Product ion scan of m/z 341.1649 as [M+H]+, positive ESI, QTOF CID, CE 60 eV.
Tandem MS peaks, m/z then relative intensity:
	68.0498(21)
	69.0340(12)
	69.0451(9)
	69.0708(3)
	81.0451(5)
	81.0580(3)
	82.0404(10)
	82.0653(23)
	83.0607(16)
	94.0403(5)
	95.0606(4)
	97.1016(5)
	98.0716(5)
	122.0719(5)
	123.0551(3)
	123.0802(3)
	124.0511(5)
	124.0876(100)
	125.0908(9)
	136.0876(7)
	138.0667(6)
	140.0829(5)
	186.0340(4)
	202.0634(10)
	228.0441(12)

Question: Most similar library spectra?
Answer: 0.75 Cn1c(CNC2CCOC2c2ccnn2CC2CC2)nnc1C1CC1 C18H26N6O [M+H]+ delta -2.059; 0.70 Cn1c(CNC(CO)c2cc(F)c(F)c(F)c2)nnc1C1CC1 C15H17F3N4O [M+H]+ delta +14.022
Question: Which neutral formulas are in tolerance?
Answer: C15H30ClO4P (+1.8 ppm), C15H24N4O3S (+2.1 ppm), C21H25O2P (-4.7 ppm), C17H25ClN2O3 (+6.6 ppm); 47 CHNOPSFCl formulas within 10 ppm
Question: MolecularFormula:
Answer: C15H24N4O3S
Question: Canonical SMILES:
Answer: CC1CCCCC1NC(=O)CS(=O)(=O)c1nnc(C2CC2)n1C
Question: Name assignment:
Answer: 2-[(5-cyclopropyl-4-methyl-4H-1,2,4-triazol-3-yl)sulfonyl]-N-(2-methylcyclohexyl)acetamide
